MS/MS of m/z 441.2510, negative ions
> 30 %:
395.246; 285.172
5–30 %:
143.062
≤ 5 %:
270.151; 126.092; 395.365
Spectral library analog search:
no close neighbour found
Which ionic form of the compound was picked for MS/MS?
[M+HCOO]-
Candidate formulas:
C23H32N4O2 (+0.7 ppm), C23H40OS2 (+1.9 ppm), C15H37ClN8S (-5.7 ppm), C19H28N10 (+7.5 ppm); 43 CHNOPSFCl formulas within 10 ppm
Molecular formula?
C23H32N4O2
Ion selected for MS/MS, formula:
C24H33N4O4-
Fragment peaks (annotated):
395.246 C23H31N4O2-; 285.172 C16H21N4O-; 143.062 C9H7N2-
Determine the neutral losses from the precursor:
CH2O2 (formic acid from the adduct) to 395.246
Proposed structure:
CC(NC(=O)C(NC(=O)C1CCCCC1)C(C)C)c1ccc(-n2ccnc2)cc1
Instrument:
Bruker timsTOF Pro 2
Energy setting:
20/40/60 eV combined
CCS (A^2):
212.0
